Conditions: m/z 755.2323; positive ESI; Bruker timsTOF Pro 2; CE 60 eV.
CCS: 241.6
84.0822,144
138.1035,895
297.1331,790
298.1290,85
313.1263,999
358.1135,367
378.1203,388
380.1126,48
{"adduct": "[2M+H]+", "formula": "C14H18F3N5O2S", "precursor_ion": "C28H37F6N10O4S2+", "rdbe": "7", "name": "4-({[4-methyl-5-(propan-2-yl)-4H-1,2,4-triazol-3-yl]methyl}amino)-3-(trifluoromethyl)benzene-1-sulfonamide", "smiles": "CC(C)c1nnc(CNc2ccc(S(N)(=O)=O)cc2C(F)(F)F)n1C"}
